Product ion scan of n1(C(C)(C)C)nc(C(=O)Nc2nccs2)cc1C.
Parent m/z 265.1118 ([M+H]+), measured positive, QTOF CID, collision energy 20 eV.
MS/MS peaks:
<mz>209.050 109.040 265.112 101.018 165.103 191.039</mz>
<relInt>100 34 12 8 4 3</relInt>
<annotation>"C8H9N4OS+" "C5H5N2O+" "C12H17N4OS+" "C3H5N2S+" "C9H13N2O+" "C8H7N4S+"</annotation>
CCS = 161.4
